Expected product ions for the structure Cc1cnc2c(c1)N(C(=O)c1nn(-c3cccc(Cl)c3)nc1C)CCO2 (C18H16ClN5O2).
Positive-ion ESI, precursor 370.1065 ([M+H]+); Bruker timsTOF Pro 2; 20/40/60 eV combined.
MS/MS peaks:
370.108(61) 220.028(100) 151.006(19) 123.996(5) 123.000(4) 115.030(4) 111.000(13) 99.000(4)
